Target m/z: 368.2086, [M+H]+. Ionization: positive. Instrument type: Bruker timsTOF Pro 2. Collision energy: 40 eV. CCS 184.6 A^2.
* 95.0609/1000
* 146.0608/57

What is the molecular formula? C20H25N5O2
Any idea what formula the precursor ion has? C20H26N5O2+
Exercise: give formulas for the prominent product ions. 146.0608 C9H8NO+; 95.0609 C5H7N2+
Tentative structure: Cn1cc(CN2CCCN(C(=O)CN3Cc4ccccc4C3=O)CC2)cn1
